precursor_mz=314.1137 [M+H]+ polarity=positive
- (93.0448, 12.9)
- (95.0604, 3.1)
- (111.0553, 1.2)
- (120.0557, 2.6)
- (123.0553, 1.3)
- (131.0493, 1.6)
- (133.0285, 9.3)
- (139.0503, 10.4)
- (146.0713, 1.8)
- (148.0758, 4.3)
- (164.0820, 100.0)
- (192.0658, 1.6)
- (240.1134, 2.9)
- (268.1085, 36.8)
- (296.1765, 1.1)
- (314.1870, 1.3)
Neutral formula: C16H15N3O4
Parent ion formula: C16H16N3O4+
Which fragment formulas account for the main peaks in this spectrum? 268.1085 C15H14N3O2+, 164.0820 C8H10N3O+, 148.0758 C9H10NO+, 133.0285 C8H5O2+, 95.0604 C5H7N2+, 93.0448 C5H5N2+
Identify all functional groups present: carboxylic acid; amide; benzene ring; pyrimidine
Annotated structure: Cc1cc(C(=O)N2CCOc3ccccc3C2C(=O)O)ncn1
Which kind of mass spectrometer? Orbitrap ID-X
CE: 30% (normalized)
